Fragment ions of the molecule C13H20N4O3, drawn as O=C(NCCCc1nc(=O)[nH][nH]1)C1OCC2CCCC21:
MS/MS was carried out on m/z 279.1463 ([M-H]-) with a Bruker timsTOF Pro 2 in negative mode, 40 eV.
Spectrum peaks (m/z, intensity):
279.1462 26 C13H19N4O3-
221.1290 5
154.0876 43 C8H12NO2-
141.0785 100 C5H9N4O-
124.0772 14 C7H10NO-
124.0520 15 C5H6N3O-
Ion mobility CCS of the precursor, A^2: 163.4
